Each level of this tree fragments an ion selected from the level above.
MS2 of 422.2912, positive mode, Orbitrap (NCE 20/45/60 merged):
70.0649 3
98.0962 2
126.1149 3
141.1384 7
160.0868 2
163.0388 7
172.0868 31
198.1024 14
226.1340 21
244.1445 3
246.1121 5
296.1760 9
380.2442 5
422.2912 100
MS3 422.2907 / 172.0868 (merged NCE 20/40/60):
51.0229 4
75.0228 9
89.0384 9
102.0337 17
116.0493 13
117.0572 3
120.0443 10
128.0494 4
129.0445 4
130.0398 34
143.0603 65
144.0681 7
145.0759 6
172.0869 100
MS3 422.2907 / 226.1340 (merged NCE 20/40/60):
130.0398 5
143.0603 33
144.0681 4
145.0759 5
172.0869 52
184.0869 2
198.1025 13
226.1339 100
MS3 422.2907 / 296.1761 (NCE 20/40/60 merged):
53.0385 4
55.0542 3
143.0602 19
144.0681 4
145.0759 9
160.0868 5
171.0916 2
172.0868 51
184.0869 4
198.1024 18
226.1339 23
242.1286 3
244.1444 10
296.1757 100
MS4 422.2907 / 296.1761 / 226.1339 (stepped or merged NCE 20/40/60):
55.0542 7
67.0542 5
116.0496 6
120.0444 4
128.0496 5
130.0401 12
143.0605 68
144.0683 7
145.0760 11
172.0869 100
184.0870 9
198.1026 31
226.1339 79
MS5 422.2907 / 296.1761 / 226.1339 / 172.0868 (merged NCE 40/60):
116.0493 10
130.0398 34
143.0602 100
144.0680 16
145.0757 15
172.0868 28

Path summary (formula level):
C25H36N5O+, minus C15H26N2O gives C10H10N3+
C25H36N5O+, minus C11H20N2O gives C14H16N3+
C25H36N5O+, minus C7H14N2 gives C18H22N3O+, minus C4H6O gives C14H16N3+, minus C4H6 gives C10H10N3+
1. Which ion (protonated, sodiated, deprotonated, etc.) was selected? [M+H]+
2. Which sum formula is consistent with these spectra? C25H35N5O
3. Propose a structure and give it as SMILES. Cc1nnc(N2CCC(OCC#CCN3CCN(C(C)C)CC3)CC2)c2ccccc12
